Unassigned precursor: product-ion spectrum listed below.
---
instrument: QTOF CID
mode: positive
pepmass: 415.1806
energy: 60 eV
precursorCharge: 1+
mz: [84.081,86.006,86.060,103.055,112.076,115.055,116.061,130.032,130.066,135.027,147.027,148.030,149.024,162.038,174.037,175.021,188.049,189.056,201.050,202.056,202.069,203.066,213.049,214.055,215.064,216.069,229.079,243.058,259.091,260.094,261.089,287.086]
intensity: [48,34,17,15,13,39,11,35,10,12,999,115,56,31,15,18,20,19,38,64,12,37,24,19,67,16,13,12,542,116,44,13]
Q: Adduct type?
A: [M+H]+
Q: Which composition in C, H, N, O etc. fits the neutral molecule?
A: C21H26N4O3S
Q: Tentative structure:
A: CC1(C(N)=O)CCN(C(=O)Cc2sc(N3CCOCC3)nc2-c2ccccc2)C1
